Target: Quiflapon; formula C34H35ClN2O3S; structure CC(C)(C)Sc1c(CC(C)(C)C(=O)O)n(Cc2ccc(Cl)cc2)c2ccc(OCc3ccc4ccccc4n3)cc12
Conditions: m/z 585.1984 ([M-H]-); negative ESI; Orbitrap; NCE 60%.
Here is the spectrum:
++ (5-30%) | 320.0468 / 298.0084 / 184.0761 / 89.0425 [C4H9S-]
+++ (above 30% of base peak) | 342.0706 / 285.0009 / 231.0713 / 217.0557
